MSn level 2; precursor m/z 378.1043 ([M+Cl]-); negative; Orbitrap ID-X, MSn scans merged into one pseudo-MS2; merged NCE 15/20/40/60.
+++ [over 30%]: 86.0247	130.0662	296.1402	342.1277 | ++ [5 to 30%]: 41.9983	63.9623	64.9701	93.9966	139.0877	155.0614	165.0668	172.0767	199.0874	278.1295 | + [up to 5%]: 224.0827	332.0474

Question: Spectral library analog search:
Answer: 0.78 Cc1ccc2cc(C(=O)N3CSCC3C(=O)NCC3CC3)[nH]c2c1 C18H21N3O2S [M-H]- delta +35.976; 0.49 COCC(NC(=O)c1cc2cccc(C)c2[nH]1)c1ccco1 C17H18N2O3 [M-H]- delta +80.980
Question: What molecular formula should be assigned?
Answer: C18H21N3O2S
Question: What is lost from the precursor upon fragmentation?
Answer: ClH (hydrogen chloride) to 342.1277
Question: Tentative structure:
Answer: Cc1cccc2cc(C(=O)N3CSCC3C(=O)NCC3CC3)[nH]c12
